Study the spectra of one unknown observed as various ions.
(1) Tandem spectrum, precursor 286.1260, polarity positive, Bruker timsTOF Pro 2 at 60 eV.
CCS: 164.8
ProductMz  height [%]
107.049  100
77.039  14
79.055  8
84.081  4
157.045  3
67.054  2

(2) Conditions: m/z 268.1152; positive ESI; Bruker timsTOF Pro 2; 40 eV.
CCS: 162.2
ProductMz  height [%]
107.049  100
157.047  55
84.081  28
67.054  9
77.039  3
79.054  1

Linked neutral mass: 285.1187 from 286.1260 as [M+H]+; 285.1185 from 268.1152 as [M+H-H2O]+
Formula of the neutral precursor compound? C14H17F2NO3. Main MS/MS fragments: from the [M+H]+ precursor, 107.049 C7H7O+; 84.081 C5H10N+; 77.039 C6H5+. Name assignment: 2-[4-(difluoromethoxy)phenyl]-N-[(1-hydroxycyclobutyl)methyl]acetamide. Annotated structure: O=C(Cc1ccc(OC(F)F)cc1)NCC1(O)CCC1.
